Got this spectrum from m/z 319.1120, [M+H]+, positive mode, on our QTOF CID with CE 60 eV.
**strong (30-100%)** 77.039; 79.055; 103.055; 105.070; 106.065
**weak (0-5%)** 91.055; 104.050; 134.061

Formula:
C16H18N2O3S
Functional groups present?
amide, sulfonamide, benzene ring
Assigned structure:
Cc1ccc(S(=O)(=O)NC(C(N)=O)c2ccccc2)c(C)c1
